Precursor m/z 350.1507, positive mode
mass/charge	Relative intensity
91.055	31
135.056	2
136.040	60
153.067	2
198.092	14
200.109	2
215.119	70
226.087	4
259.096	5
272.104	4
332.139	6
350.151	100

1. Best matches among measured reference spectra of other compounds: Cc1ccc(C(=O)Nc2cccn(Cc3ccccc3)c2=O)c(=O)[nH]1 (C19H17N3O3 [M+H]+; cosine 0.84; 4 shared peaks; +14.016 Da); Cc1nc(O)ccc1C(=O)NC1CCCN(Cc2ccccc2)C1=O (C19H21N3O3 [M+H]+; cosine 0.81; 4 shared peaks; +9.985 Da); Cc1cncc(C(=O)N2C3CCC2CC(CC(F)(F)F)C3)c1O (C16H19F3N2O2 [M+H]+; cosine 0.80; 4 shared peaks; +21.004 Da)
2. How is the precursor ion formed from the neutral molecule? [M+H]+
3. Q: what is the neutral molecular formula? C20H19N3O3
4. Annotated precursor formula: C20H20N3O3+
5. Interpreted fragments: 332.139 C20H18N3O2+, 215.119 C13H15N2O+, 198.092 C13H12NO+, 136.040 C7H6NO2+, 91.055 C7H7+
6. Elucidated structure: Cc1ccc(C(=O)NCc2ccnc(OCc3ccccc3)c2)c(=O)[nH]1
7. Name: N-{[2-(benzyloxy)pyridin-4-yl]methyl}-6-methyl-2-oxo-1,2-dihydropyridine-3-carboxamide
8. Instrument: Bruker timsTOF Pro 2
9. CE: 20 eV
10. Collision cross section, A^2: 184.8
